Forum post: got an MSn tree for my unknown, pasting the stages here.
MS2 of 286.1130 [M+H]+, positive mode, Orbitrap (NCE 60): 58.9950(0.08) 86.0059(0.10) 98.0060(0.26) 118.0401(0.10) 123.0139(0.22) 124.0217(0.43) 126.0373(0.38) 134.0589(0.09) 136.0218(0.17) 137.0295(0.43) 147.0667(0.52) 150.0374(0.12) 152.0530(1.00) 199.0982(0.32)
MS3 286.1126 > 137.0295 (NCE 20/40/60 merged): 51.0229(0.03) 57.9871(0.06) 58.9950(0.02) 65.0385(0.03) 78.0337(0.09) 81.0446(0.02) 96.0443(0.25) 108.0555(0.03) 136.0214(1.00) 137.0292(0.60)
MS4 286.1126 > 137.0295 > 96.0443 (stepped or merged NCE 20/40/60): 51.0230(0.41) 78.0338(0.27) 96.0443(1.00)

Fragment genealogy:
C14H16N5S+ -(C7H9N4)-> C7H7NS+
Best-fit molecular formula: C14H15N5S. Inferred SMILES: c1csc(C2CCN(c3ncnc4[nH]ccc34)CC2)n1.
